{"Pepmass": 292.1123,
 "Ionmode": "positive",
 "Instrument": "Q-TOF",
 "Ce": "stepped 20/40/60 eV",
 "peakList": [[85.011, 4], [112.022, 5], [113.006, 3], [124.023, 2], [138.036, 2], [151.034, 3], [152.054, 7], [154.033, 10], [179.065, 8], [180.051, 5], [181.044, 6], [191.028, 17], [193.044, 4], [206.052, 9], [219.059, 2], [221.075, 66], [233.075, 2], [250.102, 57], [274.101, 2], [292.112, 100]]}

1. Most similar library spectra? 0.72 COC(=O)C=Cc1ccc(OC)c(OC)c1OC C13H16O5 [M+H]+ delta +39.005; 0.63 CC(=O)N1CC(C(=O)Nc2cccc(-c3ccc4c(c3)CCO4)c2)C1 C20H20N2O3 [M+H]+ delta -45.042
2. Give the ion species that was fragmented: [M+H]+
3. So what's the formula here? C14H17N3O2S
4. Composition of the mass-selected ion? C14H18N3O2S+
5. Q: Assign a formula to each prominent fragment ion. 250.102 C12H16N3OS+, 221.075 C11H13N2OS+, 206.052 C10H10N2OS+, 191.028 C9H7N2OS+, 181.044 C8H9N2OS+, 180.051 C9H10NOS+, 179.065 C9H11N2S+, 112.022 C5H6NS+
6. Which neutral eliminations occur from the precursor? C2H2O (ketene) to 250.102
7. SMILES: CC(=O)N1CCC(c2nc(-c3c(C)noc3C)cs2)C1
